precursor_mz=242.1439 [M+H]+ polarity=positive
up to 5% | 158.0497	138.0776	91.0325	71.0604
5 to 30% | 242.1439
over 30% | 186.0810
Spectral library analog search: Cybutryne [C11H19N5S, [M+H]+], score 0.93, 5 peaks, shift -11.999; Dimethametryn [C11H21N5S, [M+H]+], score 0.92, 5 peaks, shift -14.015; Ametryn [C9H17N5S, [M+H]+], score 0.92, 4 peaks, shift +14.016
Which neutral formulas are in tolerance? C10H19N5S (+2.1 ppm), C7H20FN5OS (-2.6 ppm), C9H21ClFN3O (+3.8 ppm), C8H21FN3O2P (+4.5 ppm)
Candidate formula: C10H19N5S
Assign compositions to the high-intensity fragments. 186.0810 C6H12N5S+
Annotated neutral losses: C4H8 (butene) to 186.0810
Any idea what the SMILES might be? N(CC)c1nc(NC(C)(C)C)nc(SC)n1
Annotated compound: Terbutryn
Which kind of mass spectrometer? Orbitrap ID-X
CE: NCE 30%
